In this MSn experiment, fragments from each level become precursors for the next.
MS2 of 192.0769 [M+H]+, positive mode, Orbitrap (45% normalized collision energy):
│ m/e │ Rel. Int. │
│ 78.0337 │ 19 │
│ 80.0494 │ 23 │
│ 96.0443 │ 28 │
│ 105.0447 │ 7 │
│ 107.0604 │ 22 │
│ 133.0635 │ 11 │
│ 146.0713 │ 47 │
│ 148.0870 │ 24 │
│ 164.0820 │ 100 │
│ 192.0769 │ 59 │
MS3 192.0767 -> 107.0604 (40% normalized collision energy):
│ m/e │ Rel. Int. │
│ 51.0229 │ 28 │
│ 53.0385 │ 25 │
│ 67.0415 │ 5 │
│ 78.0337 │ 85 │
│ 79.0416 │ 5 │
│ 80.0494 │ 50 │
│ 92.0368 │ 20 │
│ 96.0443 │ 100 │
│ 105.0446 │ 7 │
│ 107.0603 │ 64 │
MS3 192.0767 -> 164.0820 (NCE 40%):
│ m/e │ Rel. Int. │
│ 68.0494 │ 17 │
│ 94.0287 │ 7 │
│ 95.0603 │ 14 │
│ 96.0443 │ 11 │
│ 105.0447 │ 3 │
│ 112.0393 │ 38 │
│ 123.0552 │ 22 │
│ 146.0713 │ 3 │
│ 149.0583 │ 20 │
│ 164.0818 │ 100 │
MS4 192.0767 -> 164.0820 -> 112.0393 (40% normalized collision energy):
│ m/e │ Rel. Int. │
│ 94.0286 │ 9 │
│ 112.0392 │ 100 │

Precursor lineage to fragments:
C9H10N3O2+ -(CO)-> C8H10N3O+
Q: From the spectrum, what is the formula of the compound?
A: C9H9N3O2
Q: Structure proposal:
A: Cc1nn(C)c2ncc(C(=O)O)cc12
